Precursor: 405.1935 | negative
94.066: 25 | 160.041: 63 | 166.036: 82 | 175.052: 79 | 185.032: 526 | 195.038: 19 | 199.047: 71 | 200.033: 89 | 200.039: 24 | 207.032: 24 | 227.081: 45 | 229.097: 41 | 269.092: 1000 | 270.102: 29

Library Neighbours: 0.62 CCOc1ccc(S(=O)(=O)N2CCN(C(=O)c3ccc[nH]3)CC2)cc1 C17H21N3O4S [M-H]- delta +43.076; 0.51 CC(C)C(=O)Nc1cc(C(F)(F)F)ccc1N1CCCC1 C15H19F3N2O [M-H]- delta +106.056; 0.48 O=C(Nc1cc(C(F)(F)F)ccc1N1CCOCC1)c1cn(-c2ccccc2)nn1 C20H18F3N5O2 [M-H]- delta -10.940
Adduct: [M-H]-
Candidate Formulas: C19H31FO8 (+1.2 ppm), C14H33Cl2FN6O2 (-4.5 ppm), C21H25F3N4O (+6.7 ppm); 100 CHNOPSFCl formulas within 10 ppm
Formula: C21H25F3N4O
Fragments: 269.092 C13H12F3N2O-, 227.081 C11H10F3N2-, 200.033 C9H5F3NO-, 199.047 C9H6F3N2-, 185.032 C8H4F3N2-
Groups: amide, tertiary amine, aniline nitrogen, benzene ring, pyrrolidine, trifluoromethyl
Name: 2-{1-methyl-1H,2H,3H,4H-pyrrolo[1,2-a]pyrazin-2-yl}-N-[2-(pyrrolidin-1-yl)-5-(trifluoromethyl)phenyl]acetamide
Smiles: c1ccc2n1CCN(CC(=O)Nc1cc(C(F)(F)F)ccc1N1CCCC1)C2C
Instrument: Bruker timsTOF Pro 2
Collision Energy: 60 eV
Ccs: 197.4
